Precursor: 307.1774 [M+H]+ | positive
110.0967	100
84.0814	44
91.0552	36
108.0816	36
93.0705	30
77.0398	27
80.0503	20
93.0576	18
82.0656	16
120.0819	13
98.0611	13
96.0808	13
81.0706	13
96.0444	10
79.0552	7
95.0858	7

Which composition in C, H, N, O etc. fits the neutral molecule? C15H22N4O3
What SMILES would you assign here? CCc1c(C(=O)N2CCC3(C(=O)O)CCCC23)nnn1CC
Name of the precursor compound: rac-(3aR,6aS)-1-(1,5-diethyl-1H-1,2,3-triazole-4-carbonyl)-octahydrocyclopenta[b]pyrrole-3a-carboxylic acid
Instrument: Bruker timsTOF Pro 2
Collision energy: 60 eV
CCS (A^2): 169.2
